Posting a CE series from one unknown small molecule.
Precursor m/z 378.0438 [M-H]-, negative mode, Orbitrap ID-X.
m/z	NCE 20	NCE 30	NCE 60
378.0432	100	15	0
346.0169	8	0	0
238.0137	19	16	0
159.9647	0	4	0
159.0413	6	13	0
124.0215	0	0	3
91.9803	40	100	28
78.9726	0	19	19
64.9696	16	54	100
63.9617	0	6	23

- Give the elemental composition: C15H16F3NO3S2
- Annotated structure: COC(CNS(=O)(=O)Cc1ccc(C(F)(F)F)cc1)c1ccsc1
